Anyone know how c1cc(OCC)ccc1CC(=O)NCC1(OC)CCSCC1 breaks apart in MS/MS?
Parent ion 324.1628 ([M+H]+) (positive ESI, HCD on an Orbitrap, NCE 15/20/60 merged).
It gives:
67.0539  2 <C5H7+>
79.0539  25 <C6H7+>
85.0103  7 <C4H5S+>
102.0368  3 <C4H8NS+>
107.0487  34 <C7H7O+>
113.0415  44 <C6H9S+>
130.0681  46 <C6H12NS+>
135.0801  14 <C9H11O+>
292.1368  100 <C16H22NO2S+>
324.1622  4 <C17H26NO3S+>
